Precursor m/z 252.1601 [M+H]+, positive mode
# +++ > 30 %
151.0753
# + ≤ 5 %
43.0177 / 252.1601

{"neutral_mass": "251.1521", "candidate_formulas": "C7H21N7OS (0.0 ppm), C11H22FNO4 (-1.8 ppm), C14H21NO3 (+2.7 ppm), C12H23F2NS (+3.6 ppm)", "formula": "C14H21NO3", "smiles": "C(=O)(NCC1CCCO1)c1cc(C(C)C)oc1C", "name": "2-methyl-N-[(oxolan-2-yl)methyl]-5-(propan-2-yl)furan-3-carboxamide", "instrument": "Orbitrap ID-X", "collision_energy": "NCE 30%"}
